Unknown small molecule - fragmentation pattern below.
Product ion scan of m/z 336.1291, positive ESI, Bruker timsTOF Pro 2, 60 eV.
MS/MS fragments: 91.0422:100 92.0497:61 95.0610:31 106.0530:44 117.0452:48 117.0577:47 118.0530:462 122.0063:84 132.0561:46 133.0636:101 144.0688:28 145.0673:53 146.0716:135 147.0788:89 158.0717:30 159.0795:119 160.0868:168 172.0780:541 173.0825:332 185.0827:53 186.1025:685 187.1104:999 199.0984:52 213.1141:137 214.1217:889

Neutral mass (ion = [M+H]+): 336.1291 - 1.0073 = 335.1218 Da.
Mass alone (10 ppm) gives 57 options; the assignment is C18H17N5S, error +4.0 ppm, RDBE 13.
Key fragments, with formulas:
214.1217 C12H14N4+, loss of C6H4NS
213.1141 C12H13N4+, loss of C6H5NS
187.1104 C11H13N3+, loss of C7H5N2S
186.1025 C11H12N3+, loss of C7H6N2S
173.0825 C9H9N4+, loss of C9H9NS
Substructure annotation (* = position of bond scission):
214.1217 *Nc1ccc(-c2nnc3n2CCCC3)cc1
213.1141 *Nc1ccc(-c2nnc3n2CCCC3)cc1
The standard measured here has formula C18H17N5S and structure N#Cc1csc(CNc2ccc(-c3nnc4n3CCCC4)cc2)c1.
